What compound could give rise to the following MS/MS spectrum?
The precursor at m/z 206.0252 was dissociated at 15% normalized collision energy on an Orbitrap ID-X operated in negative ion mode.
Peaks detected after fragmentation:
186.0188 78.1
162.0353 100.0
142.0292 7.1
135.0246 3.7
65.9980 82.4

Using [M-H]-, the arithmetic 206.0252 + 1.0073 gives 207.0325 Da for M.
6 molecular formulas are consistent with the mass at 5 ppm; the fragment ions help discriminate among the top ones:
C5H7ClFN5O +0.8 ppm, 33%
C13H5NO2 +2.2 ppm, 33%
C10H6FNO3 -3.4 ppm, 100%
Since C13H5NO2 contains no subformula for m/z 186.0188, and C10H6FNO3 yields C10H4NO3-, the latter is preferred.
The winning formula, C10H6FNO3, shows a -3.4 ppm deviation and RDBE 8.
Fragments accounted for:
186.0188 C10H4NO3-, loss of hydrogen fluoride (FH)
162.0353 C9H5FNO-, loss of carbon dioxide (CO2)
142.0292 C9H4NO-, loss of CHFO2
65.9980 C3NO-, loss of C7H5FO2
Result: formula C10H6FNO3, SMILES OC(=O)c1cnoc1-c1ccccc1F
